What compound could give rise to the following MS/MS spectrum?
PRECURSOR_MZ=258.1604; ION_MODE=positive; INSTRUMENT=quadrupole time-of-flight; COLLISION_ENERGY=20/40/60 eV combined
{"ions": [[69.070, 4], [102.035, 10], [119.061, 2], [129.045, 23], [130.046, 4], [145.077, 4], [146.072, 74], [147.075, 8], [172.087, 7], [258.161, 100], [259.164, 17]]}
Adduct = [M+H]+
Neutral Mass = 257.1528
Precursor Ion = C15H20N3O+
Fragments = 172.087 C10H10N3+, 146.072 C8H8N3+, 129.045 C8H5N2+, 69.070 C5H9+
Formula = C15H19N3O
Rdbe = 8
Groups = benzene ring; pyrimidine
Smiles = CC1CC(Nc2ncnc3ccccc23)CC(C)O1
